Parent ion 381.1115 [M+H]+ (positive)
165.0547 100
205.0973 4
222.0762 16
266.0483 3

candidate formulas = C17H20N2O6S (0.0 ppm), C25H16O4 (-1.7 ppm), C10H20N8O4S2 (-1.8 ppm); 84 CHNOPSFCl formulas within 5 ppm
formula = C17H20N2O6S
class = Organic acids and derivatives > Carboxylic acids and derivatives > Amino acids, peptides, and analogues
np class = Amino acids and Peptides; β-lactams; Penicillins
groups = carboxylic acid, amide, lactam, methoxy, thioether, benzene ring
name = methicillin
smiles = COc1cccc(OC)c1C(=O)NC1C(=O)N2C1SC(C)(C)C2C(=O)O
reported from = Tanacetum argenteum
instrument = Orbitrap ID-X
collision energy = NCE 30
